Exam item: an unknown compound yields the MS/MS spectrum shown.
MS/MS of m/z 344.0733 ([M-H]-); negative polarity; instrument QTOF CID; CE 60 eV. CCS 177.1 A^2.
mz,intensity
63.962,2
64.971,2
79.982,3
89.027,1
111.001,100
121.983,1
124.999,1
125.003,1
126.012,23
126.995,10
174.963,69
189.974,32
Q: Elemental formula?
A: C15H20ClNO4S
Q: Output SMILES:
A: O=C(O)CCCC1CCCCN1S(=O)(=O)c1ccc(Cl)cc1
Q: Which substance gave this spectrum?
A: 4-[1-(4-chlorobenzenesulfonyl)piperidin-2-yl]butanoic acid
